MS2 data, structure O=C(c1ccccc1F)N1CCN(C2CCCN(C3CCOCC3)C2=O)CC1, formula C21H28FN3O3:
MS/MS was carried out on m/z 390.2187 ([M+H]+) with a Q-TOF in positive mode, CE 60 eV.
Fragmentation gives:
LARGE, > 30 %: 123.024. MEDIUM, 5–30 %: 95.029,110.097,154.123,166.067,192.082. SMALL, ≤ 5 %: 70.065,75.023,84.081,138.116,261.140.
